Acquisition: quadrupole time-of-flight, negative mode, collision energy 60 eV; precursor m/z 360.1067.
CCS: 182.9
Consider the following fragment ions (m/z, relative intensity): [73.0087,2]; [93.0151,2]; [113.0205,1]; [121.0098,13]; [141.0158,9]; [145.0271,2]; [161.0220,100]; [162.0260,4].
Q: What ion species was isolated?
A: [M-H]-
Q: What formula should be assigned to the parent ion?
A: C16H17F3NO5-
Q: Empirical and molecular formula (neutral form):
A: C16H18F3NO5
Q: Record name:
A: 2-[N-(oxan-4-yl)-2-[3-(trifluoromethyl)phenoxy]acetamido]acetic acid
Q: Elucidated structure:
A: O=C(O)CN(C(=O)COc1cccc(C(F)(F)F)c1)C1CCOCC1
